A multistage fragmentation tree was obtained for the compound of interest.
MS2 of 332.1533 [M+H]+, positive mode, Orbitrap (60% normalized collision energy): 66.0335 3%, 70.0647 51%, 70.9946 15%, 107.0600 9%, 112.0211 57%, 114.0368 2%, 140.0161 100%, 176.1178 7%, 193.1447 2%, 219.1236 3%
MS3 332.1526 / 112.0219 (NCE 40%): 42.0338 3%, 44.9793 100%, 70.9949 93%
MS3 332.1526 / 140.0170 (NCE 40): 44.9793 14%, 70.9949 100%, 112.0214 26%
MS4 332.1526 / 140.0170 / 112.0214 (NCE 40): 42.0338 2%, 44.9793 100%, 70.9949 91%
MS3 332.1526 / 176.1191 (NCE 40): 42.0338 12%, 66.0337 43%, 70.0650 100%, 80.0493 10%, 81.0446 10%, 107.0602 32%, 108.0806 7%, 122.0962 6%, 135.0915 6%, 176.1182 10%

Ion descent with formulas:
C16H22N5OS+, minus C11H16N4O gives C5H6NS+
C16H22N5OS+, minus C10H16N4 gives C6H6NOS+, minus CO gives C5H6NS+
C16H22N5OS+, minus C6H8N2OS gives C10H14N3+
Question: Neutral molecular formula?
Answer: C16H21N5OS
Question: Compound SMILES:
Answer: Cc1cc(N2CCCC2)nc(CNC(=O)c2sc(C)nc2C)n1
